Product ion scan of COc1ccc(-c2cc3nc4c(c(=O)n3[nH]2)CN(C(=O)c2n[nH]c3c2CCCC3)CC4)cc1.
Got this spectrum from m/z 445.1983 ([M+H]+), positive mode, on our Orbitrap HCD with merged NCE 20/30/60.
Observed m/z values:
280.1085	100	C16H14N3O2+
445.1985	44	C24H25N6O3+
167.0817	15
252.1131	8	C15H14N3O+
268.1088	8	C15H14N3O2+
225.1028	8
297.1350	8	C16H17N4O2+
237.0898	5
126.0549	5
265.0853	5
149.0710	4	C8H9N2O+
221.0954	3
96.0442	2
80.0493	2
